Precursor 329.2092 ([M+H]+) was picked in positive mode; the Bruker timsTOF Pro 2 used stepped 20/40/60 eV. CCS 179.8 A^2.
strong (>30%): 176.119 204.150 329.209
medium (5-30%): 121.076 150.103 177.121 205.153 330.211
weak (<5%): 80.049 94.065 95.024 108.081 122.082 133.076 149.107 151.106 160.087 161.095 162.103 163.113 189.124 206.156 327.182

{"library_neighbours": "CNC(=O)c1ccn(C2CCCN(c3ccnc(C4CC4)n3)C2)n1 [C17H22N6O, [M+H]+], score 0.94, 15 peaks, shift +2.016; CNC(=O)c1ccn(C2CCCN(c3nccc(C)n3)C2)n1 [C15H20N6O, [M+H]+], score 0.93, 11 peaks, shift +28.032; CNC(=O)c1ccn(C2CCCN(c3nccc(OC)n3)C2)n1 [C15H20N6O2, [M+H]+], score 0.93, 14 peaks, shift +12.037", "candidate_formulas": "C17H24N6O (+2.3 ppm), C16H29ClN4O (-3.2 ppm), C10H29N6O4P (+9.5 ppm); 25 CHNOPSFCl formulas within 10 ppm", "formula": "C17H24N6O", "precursor_ion": "C17H25N6O+", "fragments": "204.150 C12H18N3+, 176.119 C10H14N3+, 150.103 C8H12N3+, 121.076 C7H9N2+, 80.049 C5H6N+", "groups": "amide, piperidine, pyrazole, pyrimidine", "smiles": "CCc1nc(C)cc(N2CCCC(n3ccc(C(=O)NC)n3)C2)n1"}
